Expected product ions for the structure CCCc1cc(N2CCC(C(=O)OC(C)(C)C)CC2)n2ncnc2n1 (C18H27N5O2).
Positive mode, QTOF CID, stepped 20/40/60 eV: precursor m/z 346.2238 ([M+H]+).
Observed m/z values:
M/Z;Int.
346.224;227
290.162;999
272.151;20
261.123;29
244.156;32
190.109;57
178.109;52
149.071;23
112.076;25
CCS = 189.3
